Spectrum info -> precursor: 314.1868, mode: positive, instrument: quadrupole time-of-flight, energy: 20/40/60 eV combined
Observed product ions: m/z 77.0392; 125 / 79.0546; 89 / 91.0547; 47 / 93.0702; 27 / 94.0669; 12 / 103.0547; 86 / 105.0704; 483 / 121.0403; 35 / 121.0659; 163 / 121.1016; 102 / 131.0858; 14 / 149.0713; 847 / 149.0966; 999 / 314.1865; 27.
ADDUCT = [M+H]+
FORMULA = C18H23N3O2
SMILES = CCOc1cc(C)ccc1CNC(=O)c1cnn2c1CCCC2
